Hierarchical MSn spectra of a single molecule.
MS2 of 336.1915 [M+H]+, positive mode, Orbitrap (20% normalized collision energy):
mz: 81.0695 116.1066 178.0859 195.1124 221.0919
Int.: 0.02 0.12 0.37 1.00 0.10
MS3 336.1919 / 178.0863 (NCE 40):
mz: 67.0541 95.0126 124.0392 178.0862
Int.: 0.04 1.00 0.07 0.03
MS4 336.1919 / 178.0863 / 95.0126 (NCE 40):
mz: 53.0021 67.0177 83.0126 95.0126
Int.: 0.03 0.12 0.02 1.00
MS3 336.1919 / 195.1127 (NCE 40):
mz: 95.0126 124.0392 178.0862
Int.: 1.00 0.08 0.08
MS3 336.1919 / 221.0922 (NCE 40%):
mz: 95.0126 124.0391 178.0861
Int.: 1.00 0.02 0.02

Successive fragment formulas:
C17H26N3O4+, minus C7H14N2O2 gives C10H12NO2+, minus C5H9N gives C5H3O2+
C17H26N3O4+, minus C7H11NO2 gives C10H15N2O2+
C17H26N3O4+, minus C6H13NO gives C11H13N2O3+
Q: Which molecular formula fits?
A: C17H25N3O4
Q: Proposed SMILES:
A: O=C(NC1CCC(O)CC1)NC1CCN(C(=O)c2ccco2)CC1
